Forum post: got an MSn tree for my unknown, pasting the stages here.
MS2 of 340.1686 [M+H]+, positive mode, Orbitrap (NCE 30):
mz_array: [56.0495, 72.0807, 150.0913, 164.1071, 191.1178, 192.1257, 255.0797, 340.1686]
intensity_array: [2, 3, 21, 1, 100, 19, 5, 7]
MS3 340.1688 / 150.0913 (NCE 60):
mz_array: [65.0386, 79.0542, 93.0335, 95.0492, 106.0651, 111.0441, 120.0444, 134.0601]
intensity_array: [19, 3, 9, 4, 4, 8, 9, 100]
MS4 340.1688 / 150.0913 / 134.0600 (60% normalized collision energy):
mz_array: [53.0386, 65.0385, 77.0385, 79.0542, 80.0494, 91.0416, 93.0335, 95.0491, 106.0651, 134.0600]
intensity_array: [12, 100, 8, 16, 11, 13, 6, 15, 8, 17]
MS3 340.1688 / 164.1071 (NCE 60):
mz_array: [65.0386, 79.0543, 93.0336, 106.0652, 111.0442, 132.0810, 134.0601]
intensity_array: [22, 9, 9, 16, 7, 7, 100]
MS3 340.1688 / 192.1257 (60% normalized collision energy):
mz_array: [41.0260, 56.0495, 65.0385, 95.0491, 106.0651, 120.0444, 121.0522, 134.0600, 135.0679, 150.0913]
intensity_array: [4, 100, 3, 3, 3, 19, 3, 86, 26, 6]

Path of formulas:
C16H26N3O3S+, minus C7H14N2O2S gives C9H12NO+, minus CH4 gives C8H8NO+
C16H26N3O3S+, minus C6H12N2O2S gives C10H14NO+
C16H26N3O3S+, minus C5H10NO2S gives C11H16N2O+
What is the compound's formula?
C16H25N3O3S
What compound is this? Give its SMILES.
c1ccc(OC)c(N2CCN(S(=O)(=O)N3CCC(C)C3)CC2)c1
